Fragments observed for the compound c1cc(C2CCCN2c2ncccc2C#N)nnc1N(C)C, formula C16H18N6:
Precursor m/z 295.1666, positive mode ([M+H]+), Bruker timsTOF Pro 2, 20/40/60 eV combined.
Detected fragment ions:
+++ [over 30%]: 176.1187 [C10H14N3+], 295.1669 [C16H19N6+]
++ [5 to 30%]: 106.0656, 131.0607 [C8H7N2+], 132.0661, 133.0769 [C8H9N2+], 160.0873 [C9H10N3+], 161.0950 [C9H11N3+]
+ [up to 5%]: 77.0386, 79.0541, 91.0545, 132.0813 [C9H10N+], 146.0726 [C8H8N3+], 164.1184 [C9H14N3+], 174.1028 [C10H12N3+]
CCS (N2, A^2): 169.9
